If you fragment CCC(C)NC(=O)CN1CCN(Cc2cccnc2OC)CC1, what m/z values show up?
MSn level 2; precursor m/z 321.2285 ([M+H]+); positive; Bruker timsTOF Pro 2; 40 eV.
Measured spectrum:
92.050 100
94.065 17
97.076 14
98.084 6
122.060 79
220.145 8
CCS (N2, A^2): 178.5
